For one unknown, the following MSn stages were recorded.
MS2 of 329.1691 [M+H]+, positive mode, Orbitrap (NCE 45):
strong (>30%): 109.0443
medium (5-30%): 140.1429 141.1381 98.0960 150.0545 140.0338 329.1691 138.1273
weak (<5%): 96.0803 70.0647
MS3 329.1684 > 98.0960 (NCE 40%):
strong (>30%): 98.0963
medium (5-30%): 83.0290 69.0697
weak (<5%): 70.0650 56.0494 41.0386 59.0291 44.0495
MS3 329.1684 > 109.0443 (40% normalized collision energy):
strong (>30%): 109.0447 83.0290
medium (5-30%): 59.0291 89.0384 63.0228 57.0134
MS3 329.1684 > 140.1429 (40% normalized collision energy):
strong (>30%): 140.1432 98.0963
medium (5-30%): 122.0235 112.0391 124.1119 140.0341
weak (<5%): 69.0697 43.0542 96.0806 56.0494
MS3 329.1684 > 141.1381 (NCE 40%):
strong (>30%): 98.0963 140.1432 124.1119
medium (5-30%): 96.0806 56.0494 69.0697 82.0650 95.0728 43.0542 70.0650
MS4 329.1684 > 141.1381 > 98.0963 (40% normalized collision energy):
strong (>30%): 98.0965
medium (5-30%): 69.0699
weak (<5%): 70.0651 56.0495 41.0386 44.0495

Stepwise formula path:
C16H26FN2O2S+ -(C10H14FNO2S)-> C6H12N+
C16H26FN2O2S+ -(C9H20N2O2S)-> C7H6F+
C16H26FN2O2S+ -(C7H8FNO2S)-> C9H18N+
C16H26FN2O2S+ -(C8H9FO2S)-> C8H17N2+ -(C2H5N)-> C6H12N+
FORMULA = C16H25FN2O2S
SMILES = CC(C)N1CCC(CNS(=O)(=O)Cc2ccc(F)cc2)CC1
